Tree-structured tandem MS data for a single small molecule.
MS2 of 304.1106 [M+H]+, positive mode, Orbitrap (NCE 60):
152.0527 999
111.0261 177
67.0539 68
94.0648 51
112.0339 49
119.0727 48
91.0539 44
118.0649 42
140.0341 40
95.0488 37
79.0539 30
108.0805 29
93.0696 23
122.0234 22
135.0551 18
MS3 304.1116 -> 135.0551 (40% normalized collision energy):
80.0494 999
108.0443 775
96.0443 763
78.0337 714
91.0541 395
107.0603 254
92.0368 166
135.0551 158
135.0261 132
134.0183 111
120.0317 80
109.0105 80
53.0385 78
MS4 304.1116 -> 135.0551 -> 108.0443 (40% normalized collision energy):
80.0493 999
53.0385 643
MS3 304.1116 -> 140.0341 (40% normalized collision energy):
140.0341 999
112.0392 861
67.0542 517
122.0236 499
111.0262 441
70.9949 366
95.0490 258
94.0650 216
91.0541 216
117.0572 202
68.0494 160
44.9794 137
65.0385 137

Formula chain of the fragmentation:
C15H18N3O2S+ -(C8H11NOS)-> C7H7N2O+ -(CHN)-> C6H6NO+
Q: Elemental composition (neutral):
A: C15H17N3O2S
Q: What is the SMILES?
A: C(c1nc2c(s1)CCCC2)N(C)C(=O)c1ccc[nH]c1=O
Q: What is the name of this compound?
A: 2-hydroxy-N-methyl-N-[(4,5,6,7-tetrahydro-1,3-benzothiazol-2-yl)methyl]pyridine-3-carboxamide
